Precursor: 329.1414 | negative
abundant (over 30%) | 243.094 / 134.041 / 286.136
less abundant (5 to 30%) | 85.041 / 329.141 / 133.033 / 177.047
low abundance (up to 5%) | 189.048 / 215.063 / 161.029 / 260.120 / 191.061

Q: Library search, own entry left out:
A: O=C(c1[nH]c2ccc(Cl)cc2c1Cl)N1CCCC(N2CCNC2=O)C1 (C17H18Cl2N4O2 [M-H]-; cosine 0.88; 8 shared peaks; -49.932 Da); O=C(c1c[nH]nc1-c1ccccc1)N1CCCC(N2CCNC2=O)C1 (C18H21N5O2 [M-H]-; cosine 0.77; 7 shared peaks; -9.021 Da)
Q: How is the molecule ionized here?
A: [M-H]-
Q: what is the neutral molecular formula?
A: C17H19FN4O2
Q: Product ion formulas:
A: 286.136 C16H17FN3O-, 243.094 C14H12FN2O-, 215.063 C12H8FN2O-, 189.048 C10H6FN2O-, 177.047 C9H6FN2O-, 134.041 C8H5FN-, 133.033 C8H4FN-, 85.041 C3H5N2O-
Q: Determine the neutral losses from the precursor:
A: CHNO (isocyanic acid) to 286.136
Q: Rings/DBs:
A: 10
Q: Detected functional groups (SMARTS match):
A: amide, urea, benzene ring, indole, piperidine, aryl fluoride
Q: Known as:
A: 1-[1-(4-fluoro-1H-indole-2-carbonyl)piperidin-3-yl]imidazolidin-2-one
Q: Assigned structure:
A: C1(N2CCNC2=O)CCCN(C(=O)c2cc3c(F)cccc3[nH]2)C1
Q: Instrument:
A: Bruker timsTOF Pro 2
Q: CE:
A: 40 eV
Q: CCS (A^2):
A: 177.6
